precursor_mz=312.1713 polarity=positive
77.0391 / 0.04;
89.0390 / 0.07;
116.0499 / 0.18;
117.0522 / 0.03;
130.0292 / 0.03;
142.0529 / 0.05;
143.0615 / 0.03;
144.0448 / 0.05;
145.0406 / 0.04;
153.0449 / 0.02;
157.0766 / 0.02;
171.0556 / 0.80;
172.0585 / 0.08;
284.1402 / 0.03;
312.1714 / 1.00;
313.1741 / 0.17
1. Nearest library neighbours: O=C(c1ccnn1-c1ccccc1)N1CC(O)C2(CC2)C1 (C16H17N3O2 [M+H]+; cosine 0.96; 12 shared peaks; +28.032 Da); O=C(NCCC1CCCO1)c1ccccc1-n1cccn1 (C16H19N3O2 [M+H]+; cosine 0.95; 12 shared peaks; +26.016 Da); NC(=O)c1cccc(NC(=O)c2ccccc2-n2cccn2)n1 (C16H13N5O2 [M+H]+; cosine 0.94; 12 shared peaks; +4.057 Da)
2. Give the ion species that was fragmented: [M+H]+
3. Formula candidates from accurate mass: C9H23FN7O2P (+1.7 ppm), C18H21N3O2 (+2.1 ppm), C10H25N5O4S (+4.2 ppm), C16H20F3N3 (+9.9 ppm); 26 CHNOPSFCl formulas within 10 ppm
4. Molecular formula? C18H21N3O2
5. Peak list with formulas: 171.0556 C10H7N2O+, 145.0406 C8H5N2O+, 143.0615 C9H7N2+, 142.0529 C9H6N2+, 77.0391 C6H5+
6. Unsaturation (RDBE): 10
7. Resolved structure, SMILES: CC1CN(C(=O)c2ccnn2-c2ccccc2)CC2(CCC2)O1
8. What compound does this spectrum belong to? 6-methyl-8-(1-phenyl-1H-pyrazole-5-carbonyl)-5-oxa-8-azaspiro[3.5]nonane
9. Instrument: Bruker timsTOF Pro 2
10. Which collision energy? stepped 20/40/60 eV
11. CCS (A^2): 174.7
